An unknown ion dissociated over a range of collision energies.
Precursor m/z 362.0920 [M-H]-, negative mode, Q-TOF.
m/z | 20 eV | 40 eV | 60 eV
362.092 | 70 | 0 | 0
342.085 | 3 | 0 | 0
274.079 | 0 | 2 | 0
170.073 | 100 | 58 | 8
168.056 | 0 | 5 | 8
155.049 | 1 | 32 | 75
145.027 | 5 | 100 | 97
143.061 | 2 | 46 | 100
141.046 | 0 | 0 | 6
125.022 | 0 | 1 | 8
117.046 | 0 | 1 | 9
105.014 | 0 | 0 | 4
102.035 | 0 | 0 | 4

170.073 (C10H8N3-) is most intense at low collision energy but is overtaken by 143.061 (C9H7N2-) at high collision energy.
What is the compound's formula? C18H13F4N3O. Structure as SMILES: Cc1cc(NC(=O)c2ccccc2C(F)(F)F)n(-c2ccccc2F)n1.
